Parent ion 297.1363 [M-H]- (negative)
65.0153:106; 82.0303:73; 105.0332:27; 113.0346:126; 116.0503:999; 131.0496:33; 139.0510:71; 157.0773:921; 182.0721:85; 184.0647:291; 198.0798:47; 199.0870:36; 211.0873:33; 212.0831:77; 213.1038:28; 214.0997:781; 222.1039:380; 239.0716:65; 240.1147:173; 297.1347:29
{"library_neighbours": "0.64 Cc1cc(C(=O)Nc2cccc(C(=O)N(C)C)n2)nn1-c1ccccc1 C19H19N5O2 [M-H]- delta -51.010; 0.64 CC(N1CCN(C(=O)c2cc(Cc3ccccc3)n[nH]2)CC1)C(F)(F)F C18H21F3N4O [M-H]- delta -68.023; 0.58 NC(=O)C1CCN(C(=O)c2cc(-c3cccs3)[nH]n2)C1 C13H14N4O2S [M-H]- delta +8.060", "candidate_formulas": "C13H19FN4O3 (-1.8 ppm), C16H18N4O2 (+2.0 ppm), C11H18F4N4O (+6.4 ppm), C15H22O6 (+6.5 ppm); 28 CHNOPSFCl formulas within 10 ppm", "formula": "C16H18N4O2", "smiles": "CN1CCN(C(=O)c2cc(Cc3ccccc3)n[nH]2)CC1=O", "instrument": "Bruker timsTOF Pro 2", "collision_energy": "40 eV", "ccs": "179.3"}
